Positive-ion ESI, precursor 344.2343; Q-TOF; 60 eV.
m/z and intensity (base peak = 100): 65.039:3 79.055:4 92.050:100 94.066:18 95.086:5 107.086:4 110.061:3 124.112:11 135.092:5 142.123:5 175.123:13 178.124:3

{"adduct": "[M+H]+", "neutral_mass": "343.2260", "precursor_ion": "C20H30N3O2+", "fragments": "175.123 C11H15N2+; 142.123 C8H16NO+; 135.092 C8H11N2+; 124.112 C8H14N+; 107.086 C8H11+; 95.086 C7H11+; 94.066 C6H8N+; 92.050 C6H6N+", "formula": "C20H29N3O2", "rdbe": "8", "groups": "amide, alcohol, tertiary amine, pyridine, piperidine, pyrrolidine", "name": "2-{1-[(pyridin-3-yl)methyl]piperidine-3-carbonyl}-octahydro-1H-isoindol-5-ol", "smiles": "O=C(C1CCCN(Cc2cccnc2)C1)N1CC2CCC(O)CC2C1"}
